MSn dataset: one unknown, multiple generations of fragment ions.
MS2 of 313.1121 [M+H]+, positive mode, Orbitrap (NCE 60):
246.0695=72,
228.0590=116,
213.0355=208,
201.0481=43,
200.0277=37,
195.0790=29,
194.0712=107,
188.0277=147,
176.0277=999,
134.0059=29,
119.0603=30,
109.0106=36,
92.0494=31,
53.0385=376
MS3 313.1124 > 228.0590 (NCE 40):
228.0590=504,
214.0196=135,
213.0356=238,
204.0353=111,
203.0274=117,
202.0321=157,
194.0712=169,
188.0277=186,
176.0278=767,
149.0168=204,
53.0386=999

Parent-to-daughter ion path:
C16H17N4OS+ -(C4H7NO)-> C12H10N3S+
Question: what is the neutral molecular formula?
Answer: C16H16N4OS
Question: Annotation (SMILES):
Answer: CCc1cc(C(=O)NC2CC2)nc2cc(-c3ccsc3)nn12
Question: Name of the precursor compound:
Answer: N-CYCLOPROPYL-7-ETHYL-2-(THIOPHEN-3-YL)PYRAZOLO[1,5-A]PYRIMIDINE-5-CARBOXAMIDE
